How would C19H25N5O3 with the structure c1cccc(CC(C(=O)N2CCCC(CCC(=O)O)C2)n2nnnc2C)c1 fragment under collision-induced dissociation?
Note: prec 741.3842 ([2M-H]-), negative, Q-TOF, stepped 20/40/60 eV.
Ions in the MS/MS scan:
ions = {83.037: 8, 156.103: 4, 209.093: 5, 286.144: 2, 301.155: 5, 370.188: 100}
CCS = 259.2
